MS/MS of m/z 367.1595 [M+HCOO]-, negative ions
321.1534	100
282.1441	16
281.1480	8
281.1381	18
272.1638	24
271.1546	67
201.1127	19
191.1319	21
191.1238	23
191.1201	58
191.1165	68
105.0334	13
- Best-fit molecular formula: C16H20F2N4O
- Fragmentation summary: 321.1534 C16H19F2N4O-, 272.1638 C15H20N4O-, 271.1546 C15H19N4O-, 105.0334 C7H5O-
- Proposed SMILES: CC(C)(C)NC(=O)c1ccc(NCc2nccn2C(F)F)cc1
- Chemical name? N-tert-butyl-4-({[1-(difluoromethyl)-1H-imidazol-2-yl]methyl}amino)benzamide
- Instrument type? Bruker timsTOF Pro 2
- Energy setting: 20/40/60 eV combined
- CCS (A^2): 192.3
